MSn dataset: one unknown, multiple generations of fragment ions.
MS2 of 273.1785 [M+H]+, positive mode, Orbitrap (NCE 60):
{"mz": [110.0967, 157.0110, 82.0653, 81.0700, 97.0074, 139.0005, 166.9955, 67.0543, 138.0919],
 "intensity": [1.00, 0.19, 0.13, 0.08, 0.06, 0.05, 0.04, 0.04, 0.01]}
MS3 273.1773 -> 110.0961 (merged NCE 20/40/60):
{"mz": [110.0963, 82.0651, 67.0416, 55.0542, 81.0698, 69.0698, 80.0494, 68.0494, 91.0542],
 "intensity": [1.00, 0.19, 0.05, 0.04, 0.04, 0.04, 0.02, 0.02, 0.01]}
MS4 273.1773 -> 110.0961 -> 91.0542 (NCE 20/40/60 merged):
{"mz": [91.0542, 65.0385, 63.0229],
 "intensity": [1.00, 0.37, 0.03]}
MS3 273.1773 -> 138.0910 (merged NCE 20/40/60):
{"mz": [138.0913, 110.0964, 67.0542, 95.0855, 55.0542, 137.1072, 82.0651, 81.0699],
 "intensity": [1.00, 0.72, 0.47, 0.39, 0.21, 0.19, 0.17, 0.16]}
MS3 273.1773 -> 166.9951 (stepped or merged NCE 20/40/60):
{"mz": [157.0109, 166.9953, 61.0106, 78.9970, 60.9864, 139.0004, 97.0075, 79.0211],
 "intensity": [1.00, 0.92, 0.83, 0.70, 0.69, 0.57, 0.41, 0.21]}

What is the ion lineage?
C14H23F2N2O+ -(C7H11F2NO)-> C7H12N+ -(H5N)-> C7H7+
C14H23F2N2O+ -(C6H11F2N)-> C8H12NO+
FORMULA: C14H22F2N2O
SMILES: C1C(F)(F)CC1(C)CNC(=O)C12CCCC1NCC2
